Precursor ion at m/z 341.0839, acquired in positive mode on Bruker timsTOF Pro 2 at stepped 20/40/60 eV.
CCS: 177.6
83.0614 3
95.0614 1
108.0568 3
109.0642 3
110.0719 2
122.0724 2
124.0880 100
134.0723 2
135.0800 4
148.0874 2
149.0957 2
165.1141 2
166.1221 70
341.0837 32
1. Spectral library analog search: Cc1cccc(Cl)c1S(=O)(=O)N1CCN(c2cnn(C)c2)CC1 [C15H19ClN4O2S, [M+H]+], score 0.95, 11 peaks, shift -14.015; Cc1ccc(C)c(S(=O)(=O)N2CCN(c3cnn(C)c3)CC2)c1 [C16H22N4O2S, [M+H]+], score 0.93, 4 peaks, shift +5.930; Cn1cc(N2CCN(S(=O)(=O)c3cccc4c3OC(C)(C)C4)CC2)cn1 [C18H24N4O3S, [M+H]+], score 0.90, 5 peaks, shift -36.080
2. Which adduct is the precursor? [M+H]+
3. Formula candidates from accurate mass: C14H17ClN4O2S (+1.6 ppm), C12H10F6N4O (+2.2 ppm), C7H13F5N6O2S (+7.5 ppm); 109 CHNOPSFCl formulas within 10 ppm
4. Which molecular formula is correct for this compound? C14H17ClN4O2S
5. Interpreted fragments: 124.0880 C6H10N3+
6. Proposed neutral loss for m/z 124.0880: C8H8ClNO2S
7. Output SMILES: c1nn(C)cc1N1CCN(S(=O)(=O)c2ccc(Cl)cc2)CC1
8. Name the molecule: 1-(4-chlorobenzenesulfonyl)-4-(1-methyl-1H-pyrazol-4-yl)piperazine
